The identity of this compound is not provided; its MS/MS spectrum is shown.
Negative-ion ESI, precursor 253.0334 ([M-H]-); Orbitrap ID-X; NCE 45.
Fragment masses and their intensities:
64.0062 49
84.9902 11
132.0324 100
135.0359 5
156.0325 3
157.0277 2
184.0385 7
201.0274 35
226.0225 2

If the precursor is [M-H]-, then M = 253.0334 + 1.0073 = 254.0407 Da.
14 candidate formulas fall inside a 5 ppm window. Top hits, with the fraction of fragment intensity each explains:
C6H12FN4O2PS +1.6 ppm, 74%
C10H5F3N4O -3.4 ppm, 100%
C6H11ClN4O5 -4.4 ppm, 41%
Second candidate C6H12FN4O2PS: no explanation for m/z 84.9902. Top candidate C10H5F3N4O: CF3O-.
Looks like C10H5F3N4O is the answer: fragments fit, -3.4 ppm, RDBE 9.
What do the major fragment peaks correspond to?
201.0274 C8H4F3N2O-, loss of C2N2
184.0385 C9H4N4O-, loss of CF3
84.9902 CF3O-, loss of C9H4N4
Substructure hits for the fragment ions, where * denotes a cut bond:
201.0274 *C(*)=NNc1ccc(OC(F)(F)F)cc1
184.0385 *Oc1ccc(NN=C(C#N)C#N)cc1
84.9902 *OC(F)(F)F
Assigned: FCCP / C10H5F3N4O / N#CC(C#N)=NNc1ccc(OC(F)(F)F)cc1
What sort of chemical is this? Benzene and substituted derivatives / Phenylhydrazines
